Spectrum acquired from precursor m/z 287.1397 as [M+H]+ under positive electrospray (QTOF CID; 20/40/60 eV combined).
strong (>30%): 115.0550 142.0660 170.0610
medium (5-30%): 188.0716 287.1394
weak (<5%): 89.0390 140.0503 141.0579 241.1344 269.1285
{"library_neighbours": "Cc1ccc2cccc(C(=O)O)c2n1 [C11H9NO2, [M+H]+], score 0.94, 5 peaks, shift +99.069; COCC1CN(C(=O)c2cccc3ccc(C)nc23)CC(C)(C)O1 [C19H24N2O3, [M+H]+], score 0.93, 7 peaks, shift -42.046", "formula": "C16H18N2O3", "precursor_ion": "C16H19N2O3+", "smiles": "CCCN(CC(=O)O)C(=O)c1cccc2ccc(C)nc12"}
